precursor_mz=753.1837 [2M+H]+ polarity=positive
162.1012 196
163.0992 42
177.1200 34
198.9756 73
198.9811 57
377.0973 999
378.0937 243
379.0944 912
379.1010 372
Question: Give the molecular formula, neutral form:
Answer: C17H21BrN4O
Question: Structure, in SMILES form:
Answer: COc1ccc(Br)cc1CNC1CCCN(c2cccnn2)C1
Question: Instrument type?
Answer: Bruker timsTOF Pro 2
Question: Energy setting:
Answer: 40 eV
Question: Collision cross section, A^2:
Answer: 236.0
